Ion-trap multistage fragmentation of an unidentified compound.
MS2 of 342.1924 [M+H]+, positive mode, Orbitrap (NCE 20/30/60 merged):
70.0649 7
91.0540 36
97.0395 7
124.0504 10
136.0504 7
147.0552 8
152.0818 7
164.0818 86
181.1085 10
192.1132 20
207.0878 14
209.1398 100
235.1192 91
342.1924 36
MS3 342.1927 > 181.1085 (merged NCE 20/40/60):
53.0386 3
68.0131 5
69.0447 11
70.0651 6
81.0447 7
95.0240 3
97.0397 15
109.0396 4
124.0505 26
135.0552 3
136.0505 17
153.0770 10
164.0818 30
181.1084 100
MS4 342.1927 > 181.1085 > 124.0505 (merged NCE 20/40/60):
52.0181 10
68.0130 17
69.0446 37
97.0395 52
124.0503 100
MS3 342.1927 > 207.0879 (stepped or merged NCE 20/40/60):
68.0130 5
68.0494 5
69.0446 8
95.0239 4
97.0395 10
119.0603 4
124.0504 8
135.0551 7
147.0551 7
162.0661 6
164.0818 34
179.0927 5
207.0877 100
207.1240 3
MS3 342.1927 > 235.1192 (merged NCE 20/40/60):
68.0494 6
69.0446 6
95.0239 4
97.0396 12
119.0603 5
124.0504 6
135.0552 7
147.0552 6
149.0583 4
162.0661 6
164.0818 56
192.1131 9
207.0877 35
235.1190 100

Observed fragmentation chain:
C18H24N5O2+ -(C10H11NO)-> C8H13N4O+ -(C3H7N)-> C5H6N3O+
C18H24N5O2+ -(C9H13N)-> C9H11N4O2+
C18H24N5O2+ -(C7H9N)-> C11H15N4O2+
Proposed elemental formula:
C18H23N5O2
SMILES:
C(C)Oc1nccnc1N1CCC(NC(=O)NCc2ccccc2)C1
Common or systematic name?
1-BENZYL-3-[1-(3-ETHOXYPYRAZIN-2-YL)PYRROLIDIN-3-YL]UREA
